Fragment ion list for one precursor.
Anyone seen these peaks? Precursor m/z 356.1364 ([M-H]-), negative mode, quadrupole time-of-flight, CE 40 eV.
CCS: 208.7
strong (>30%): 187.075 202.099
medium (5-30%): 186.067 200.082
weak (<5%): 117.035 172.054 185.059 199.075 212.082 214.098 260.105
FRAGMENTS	202.099 C11H12N3O-, 200.082 C11H10N3O-, 186.067 C10H8N3O-
FORMULA	C17H19N5O4
RDBE	11
SMILES	COc1cccc(-c2cc(NC(=O)COCc3nc(C)no3)n(C)n2)c1
